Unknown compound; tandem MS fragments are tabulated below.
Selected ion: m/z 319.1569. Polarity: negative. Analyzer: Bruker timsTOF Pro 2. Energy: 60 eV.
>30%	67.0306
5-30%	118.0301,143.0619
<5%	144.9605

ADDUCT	[M-H]-
FORMULA	C19H20N4O
SMILES	CCNCc1ccccc1NC(=O)c1cccc(-n2cccn2)c1
